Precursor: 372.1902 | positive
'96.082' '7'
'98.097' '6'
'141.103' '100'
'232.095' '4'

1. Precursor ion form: [M+H]+
2. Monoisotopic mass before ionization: 371.1821
3. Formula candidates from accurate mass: C21H26FN3S (-0.6 ppm), C18H24F3N3O2 (+2.3 ppm), C10H26FN9O3S (-9.2 ppm); 60 CHNOPSFCl formulas within 10 ppm
4. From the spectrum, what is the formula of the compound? C18H24F3N3O2
5. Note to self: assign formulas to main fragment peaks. 232.095 C11H13F3NO+, 141.103 C7H13N2O+, 98.097 C6H12N+, 96.082 C6H10N+
6. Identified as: N-[(piperidin-3-yl)methyl]-2-[4-(trifluoromethyl)phenyl]morpholine-4-carboxamide
7. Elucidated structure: O=C(NCC1CCCNC1)N1CCOC(c2ccc(C(F)(F)F)cc2)C1
8. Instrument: Bruker timsTOF Pro 2
9. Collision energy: 40 eV
10. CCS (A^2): 173.8
